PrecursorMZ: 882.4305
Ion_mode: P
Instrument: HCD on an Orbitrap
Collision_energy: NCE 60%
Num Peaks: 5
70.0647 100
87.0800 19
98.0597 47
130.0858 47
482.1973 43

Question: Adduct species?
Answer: [M+H]+
Question: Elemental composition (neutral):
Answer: C49H55N9O7
Question: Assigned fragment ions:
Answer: 130.0858 C6H12NO2+, 70.0647 C4H8N+
Question: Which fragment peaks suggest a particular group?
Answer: 70.0647 = pyrrolinium (proline/pyrrolidine immonium)
Question: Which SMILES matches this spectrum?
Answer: COC(=O)NC(C(=O)N1CCCC1c1ncc(-c2ccc3c(c2)OC(c2ccccc2)n2c-3cc3cc(-c4cnc(C5CCCN5C(=O)C(NC(=O)OC)C(C)C)[nH]4)ccc32)[nH]1)C(C)C
Question: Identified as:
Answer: Elbasvir
